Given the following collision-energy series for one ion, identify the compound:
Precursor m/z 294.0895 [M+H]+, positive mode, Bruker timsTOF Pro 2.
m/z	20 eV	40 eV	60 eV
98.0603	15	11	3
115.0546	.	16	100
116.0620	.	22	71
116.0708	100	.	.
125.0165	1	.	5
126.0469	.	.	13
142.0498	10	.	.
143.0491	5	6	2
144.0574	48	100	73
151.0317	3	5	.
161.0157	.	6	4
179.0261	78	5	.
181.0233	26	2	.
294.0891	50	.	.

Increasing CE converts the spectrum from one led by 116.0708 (C5H10NO2+) to one led by 115.0546 (C9H7+).
- Can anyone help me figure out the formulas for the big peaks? 179.0261 C10H8ClO+; 142.0498 C6H8NO3+; 126.0469 C10H6+; 116.0708 C5H10NO2+; 116.0620 C9H8+; 115.0546 C9H7+; 98.0603 C5H8NO+
- What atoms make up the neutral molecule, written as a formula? C15H16ClNO3
- Structural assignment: O=C(O)C1CCN(C(=O)C2CC2c2cccc(Cl)c2)C1
- Name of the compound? 1-[2-(3-chlorophenyl)cyclopropanecarbonyl]pyrrolidine-3-carboxylic acid
